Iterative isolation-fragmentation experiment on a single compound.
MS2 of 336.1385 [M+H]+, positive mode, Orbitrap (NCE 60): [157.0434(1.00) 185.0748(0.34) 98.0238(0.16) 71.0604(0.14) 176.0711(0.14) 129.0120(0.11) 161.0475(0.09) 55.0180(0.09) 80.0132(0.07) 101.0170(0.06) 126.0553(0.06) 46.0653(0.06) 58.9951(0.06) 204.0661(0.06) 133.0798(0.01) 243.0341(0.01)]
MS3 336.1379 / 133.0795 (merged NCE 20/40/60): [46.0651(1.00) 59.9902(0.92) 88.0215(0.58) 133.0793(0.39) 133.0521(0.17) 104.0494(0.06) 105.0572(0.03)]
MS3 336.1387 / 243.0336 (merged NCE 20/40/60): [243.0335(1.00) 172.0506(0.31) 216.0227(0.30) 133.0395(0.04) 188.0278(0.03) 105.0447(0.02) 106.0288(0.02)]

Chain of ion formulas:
C16H22N3O3S+, minus C11H9NO3 gives C5H13N2S+
C16H22N3O3S+, minus C3H13N2O gives C13H9NO2S+
Formula	C16H21N3O3S
Smiles	CCN=C1SC(C(=O)Nc2ccccc2OC)CC(=O)N1CC
